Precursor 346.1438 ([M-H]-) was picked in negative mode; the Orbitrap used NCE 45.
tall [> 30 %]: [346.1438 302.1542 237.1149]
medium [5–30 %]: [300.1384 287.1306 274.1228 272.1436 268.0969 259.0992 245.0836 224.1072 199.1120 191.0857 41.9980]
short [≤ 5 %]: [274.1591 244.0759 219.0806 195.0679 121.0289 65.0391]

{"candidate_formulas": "C11H23F2N3O7 (+1.9 ppm), C15H26FN3OS2 (+2.7 ppm), C22H21NO3 (-3.1 ppm); 28 CHNOPSFCl formulas within 5 ppm", "formula": "C22H21NO3", "fragments": "302.1542 C21H20NO-; 300.1384 C21H18NO-; 287.1306 C20H17NO-; 274.1228 C19H16NO-; 259.0992 C18H13NO-; 245.0836 C17H11NO-; 237.1149 C16H15NO-; 224.1072 C15H14NO-", "smiles": "CCCCc1c(O)[nH]c(-c2ccccc2)c(C(=O)c2ccccc2)c1=O"}
